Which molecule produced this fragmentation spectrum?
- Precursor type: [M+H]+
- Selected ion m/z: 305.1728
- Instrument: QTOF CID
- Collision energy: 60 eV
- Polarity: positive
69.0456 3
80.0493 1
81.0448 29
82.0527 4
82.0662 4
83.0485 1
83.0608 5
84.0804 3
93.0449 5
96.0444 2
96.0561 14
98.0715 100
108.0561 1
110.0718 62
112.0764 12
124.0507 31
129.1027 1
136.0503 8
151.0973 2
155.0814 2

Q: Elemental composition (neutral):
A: C14H20N6O2
Q: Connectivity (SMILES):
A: Cc1cc(NC(=O)NCC2CC(=O)N(C)C2)nn1CCC#N
